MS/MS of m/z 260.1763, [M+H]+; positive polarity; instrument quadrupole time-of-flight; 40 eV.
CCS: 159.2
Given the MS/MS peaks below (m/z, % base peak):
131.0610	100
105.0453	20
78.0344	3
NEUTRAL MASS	259.1685
FORMULA	C15H21N3O
RDBE	7
SMILES	CC(C)(O)C1CCCN1Cc1cn2ccccc2n1
NAME	2-[1-({imidazo[1,2-a]pyridin-2-yl}methyl)pyrrolidin-2-yl]propan-2-ol
